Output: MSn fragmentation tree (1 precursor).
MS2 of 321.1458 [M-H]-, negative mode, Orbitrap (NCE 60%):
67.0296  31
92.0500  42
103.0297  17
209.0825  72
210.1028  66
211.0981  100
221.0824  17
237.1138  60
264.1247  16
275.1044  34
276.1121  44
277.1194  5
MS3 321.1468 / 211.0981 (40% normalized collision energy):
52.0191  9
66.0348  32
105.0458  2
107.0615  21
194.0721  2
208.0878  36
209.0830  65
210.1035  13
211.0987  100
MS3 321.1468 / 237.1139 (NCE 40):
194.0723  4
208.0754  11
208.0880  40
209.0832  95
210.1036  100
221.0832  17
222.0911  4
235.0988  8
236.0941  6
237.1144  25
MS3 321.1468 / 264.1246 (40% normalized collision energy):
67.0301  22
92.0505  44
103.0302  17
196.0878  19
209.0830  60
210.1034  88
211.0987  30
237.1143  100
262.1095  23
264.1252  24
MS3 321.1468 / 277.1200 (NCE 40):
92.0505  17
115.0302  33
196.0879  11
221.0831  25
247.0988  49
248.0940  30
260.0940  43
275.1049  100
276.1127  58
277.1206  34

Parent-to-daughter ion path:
C17H17N6O-, minus C5H6N2O gives C12H11N4-
C17H17N6O-, minus C2H3NO gives C15H14N5-
C17H17N6O-, minus C2H4O gives C15H13N6-
Chemical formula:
C17H18N6O
Structural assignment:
OCCn1cc(Nc2nc(-c3cccnc3)nc3c2CCC3)cn1
